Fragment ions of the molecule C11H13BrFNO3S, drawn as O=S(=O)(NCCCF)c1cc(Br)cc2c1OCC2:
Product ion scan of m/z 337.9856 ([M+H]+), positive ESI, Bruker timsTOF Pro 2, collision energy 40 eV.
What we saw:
89.039 11
90.047 35
118.042 77 C8H6O+
134.038 3
156.966 3
168.965 100 C7H6Br+
196.960 87 C8H6BrO+
212.955 8
260.922 2 C8H6BrO3S+
